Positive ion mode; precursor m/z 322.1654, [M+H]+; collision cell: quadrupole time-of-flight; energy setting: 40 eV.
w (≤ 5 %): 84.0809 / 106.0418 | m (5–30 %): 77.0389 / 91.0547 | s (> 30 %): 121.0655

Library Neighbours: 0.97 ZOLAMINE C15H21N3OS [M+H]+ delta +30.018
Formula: C17H23NO5
Fragments: 121.0655 C8H9O+; 91.0547 C7H7+; 77.0389 C6H5+
Diagnostic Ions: 91.0547 = benzyl/tropylium, 84.0809 = tetrahydropyridinium (piperidine type), 77.0389 = phenyl
Rdbe: 7
Smiles: COc1cccc(COC(C)C(=O)N2CCCCC2C(=O)O)c1
